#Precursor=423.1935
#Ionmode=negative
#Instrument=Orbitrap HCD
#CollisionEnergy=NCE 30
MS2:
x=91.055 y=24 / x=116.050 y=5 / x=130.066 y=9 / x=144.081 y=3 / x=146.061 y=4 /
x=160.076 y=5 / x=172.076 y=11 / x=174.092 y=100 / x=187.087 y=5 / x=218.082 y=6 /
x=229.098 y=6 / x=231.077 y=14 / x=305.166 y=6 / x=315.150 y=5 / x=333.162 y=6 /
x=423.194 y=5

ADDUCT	[M-H]-
CANDIDATE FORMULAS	C23H34FO2PS (+1.6 ppm), C17H26ClFN10 (-1.6 ppm), C24H28N2O5 (+2.2 ppm), C11H31Cl2FN10O2 (+3.6 ppm); 64 CHNOPSFCl formulas within 5 ppm
FORMULA	C24H28N2O5
SMILES	CCOC(=O)C(CCc1ccccc1)NC1CCc2ccccc2N(CC(=O)O)C1=O
NAME	benazepril
